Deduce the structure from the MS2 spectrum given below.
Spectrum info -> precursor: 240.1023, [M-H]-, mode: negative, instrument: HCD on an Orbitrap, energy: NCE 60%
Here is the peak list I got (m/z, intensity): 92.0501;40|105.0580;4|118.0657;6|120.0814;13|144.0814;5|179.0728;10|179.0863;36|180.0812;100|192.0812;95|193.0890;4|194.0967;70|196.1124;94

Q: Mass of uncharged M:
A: 241.1103
Q: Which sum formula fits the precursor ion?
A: C15H14NO2-
Q: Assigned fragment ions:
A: 196.1124 C14H14N-, 192.0812 C14H10N-, 180.0812 C13H10N-
Q: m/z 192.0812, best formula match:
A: C14H10N-
Q: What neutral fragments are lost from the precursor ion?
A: CO2 (carbon dioxide) to 196.1124
Q: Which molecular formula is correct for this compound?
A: C15H15NO2
Q: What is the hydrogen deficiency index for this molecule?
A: 9
Q: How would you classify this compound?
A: Benzenoids > Benzene and substituted derivatives > Benzoic acids and derivatives
Q: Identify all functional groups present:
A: carboxylic acid; aniline nitrogen; benzene ring
Q: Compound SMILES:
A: Cc1cccc(Nc2ccccc2C(=O)O)c1C
Q: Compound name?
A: mefenamic acid
